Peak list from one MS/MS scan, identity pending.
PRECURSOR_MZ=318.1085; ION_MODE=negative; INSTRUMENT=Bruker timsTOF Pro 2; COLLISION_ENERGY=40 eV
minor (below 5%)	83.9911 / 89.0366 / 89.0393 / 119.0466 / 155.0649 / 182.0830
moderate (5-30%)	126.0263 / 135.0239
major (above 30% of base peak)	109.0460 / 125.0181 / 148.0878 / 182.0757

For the [M-H]- case the neutral comes to 318.1085 + 1.0073 = 319.1158 Da.
Of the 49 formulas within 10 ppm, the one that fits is C16H18FN3OS (+1.0 ppm, RDBE 9).
Fragment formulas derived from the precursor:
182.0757 C8H12N3S-, loss of C8H5FO
125.0181 C5H5N2S-, loss of C11H12FNO
109.0460 C7H6F-, loss of C9H11N3OS
83.9911 C3H2NS-, loss of C13H15FN2O
Answer: N-{5-ethyl-4H,5H,6H,7H-[1,3]thiazolo[5,4-c]pyridin-2-yl}-2-(3-fluorophenyl)acetamide; C16H18FN3OS; CCN1CCc2nc(NC(=O)Cc3cccc(F)c3)sc2C1
